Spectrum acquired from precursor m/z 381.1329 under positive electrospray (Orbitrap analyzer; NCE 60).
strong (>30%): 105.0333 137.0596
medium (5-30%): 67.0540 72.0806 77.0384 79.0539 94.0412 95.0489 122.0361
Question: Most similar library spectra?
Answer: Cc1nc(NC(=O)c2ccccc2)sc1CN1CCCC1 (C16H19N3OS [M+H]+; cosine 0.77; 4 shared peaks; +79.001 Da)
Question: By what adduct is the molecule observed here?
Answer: [M+H-H2O]+
Question: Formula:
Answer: C22H22O7
Question: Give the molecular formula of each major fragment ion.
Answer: 137.0596 C8H9O2+, 105.0333 C7H5O+, 95.0489 C6H7O+
Question: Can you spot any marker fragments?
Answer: 105.0333 = benzoyl, 77.0384 = phenyl
Question: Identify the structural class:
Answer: Benzene and substituted derivatives / Benzoic acids and derivatives
Question: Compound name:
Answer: (5-benzoyloxy-4,6-dihydroxy-3-methoxycyclohexen-1-yl)methyl benzoate
Question: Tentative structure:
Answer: O(CC1=CC(OC)C(O)C(OC(=O)c2ccccc2)C1O)C(=O)c1ccccc1
